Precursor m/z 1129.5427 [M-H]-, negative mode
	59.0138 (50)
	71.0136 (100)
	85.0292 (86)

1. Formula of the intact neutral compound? C55H86O24
2. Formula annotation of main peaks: 85.0292 C4H5O2-; 71.0136 C3H3O2-; 59.0138 C2H3O2-
3. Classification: Prenol lipids / Terpene glycosides
4. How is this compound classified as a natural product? Terpenoids > Triterpenoids
5. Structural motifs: carboxylic acid; ester; alcohol; glycoside
6. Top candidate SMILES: CC=C(C)C(=O)OC1C(OC(C)=O)C2(CO)C(O)CC3(C)C(=CCC4C5(C)CCC(OC6OC(C(=O)O)C(OC7OC(CO)C(O)C(O)C7O)C(O)C6OC6OC(CO)C(O)C(O)C6O)C(C)(CO)C5CCC43C)C2CC1(C)C
7. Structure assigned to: beta-Escin
8. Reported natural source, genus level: Aesculus
9. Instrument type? Orbitrap ID-X
10. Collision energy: NCE 60
